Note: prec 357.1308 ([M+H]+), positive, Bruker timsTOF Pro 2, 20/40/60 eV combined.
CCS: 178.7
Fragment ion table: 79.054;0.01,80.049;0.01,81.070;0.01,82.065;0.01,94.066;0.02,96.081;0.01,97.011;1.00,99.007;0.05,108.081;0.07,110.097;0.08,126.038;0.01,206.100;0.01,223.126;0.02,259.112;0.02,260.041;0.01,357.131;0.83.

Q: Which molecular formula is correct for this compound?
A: C16H24N2O3S2
Q: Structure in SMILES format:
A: c1cc(CN(C(=O)CS(=O)(=O)CC)C2CC23CCNCC3)cs1
